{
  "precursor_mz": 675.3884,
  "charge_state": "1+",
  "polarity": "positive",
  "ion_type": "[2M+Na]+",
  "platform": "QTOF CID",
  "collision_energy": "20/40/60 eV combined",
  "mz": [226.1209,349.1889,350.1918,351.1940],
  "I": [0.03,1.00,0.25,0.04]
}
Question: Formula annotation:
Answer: C20H26N2O2
Question: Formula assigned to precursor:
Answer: C40H52N4NaO4+
Question: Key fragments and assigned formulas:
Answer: 349.1889 C20H26N2NaO2+
Question: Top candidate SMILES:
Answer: O=C(NCC1=CCCC1)N1CCCC2OC(c3ccccc3)CC21
Question: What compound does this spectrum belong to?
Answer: rac-(2R,3aR,7aR)-N-[(cyclopent-1-en-1-yl)methyl]-2-phenyl-octahydrofuro[3,2-b]pyridine-4-carboxamide
